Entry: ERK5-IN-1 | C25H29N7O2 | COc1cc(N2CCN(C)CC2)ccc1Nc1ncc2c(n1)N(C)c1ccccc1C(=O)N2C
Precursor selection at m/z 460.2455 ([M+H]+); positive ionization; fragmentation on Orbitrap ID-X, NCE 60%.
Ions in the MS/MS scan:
56.0496 17
58.0653 40
70.0652 100
71.0731 47
72.0809 21
134.0604 25
136.0761 29
149.0839 14
162.0918 38
191.1184 57
200.0825 16
214.0982 77
227.0936 14
369.1468 19
375.1577 20
399.1938 23
